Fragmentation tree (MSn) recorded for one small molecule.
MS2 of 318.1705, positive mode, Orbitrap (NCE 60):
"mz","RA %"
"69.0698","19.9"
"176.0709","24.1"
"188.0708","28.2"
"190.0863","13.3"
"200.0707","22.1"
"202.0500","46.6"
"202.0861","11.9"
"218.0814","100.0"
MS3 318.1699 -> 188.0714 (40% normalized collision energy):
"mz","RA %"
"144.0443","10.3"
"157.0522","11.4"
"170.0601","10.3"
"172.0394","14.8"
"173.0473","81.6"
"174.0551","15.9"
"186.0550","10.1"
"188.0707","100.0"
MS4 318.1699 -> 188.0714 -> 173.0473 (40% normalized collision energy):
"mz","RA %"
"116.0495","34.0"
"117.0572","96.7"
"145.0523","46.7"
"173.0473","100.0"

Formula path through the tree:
C18H24NO4+ -(C7H14O2)-> C11H10NO2+ -(CH3)-> C10H7NO2+
The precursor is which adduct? [M+H]+. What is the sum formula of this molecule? C18H23NO4. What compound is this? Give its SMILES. COc1c2c(nc3occc13)C(CC=C(C)C)(OC)C(O)CC2. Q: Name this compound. Haplophyllidine.
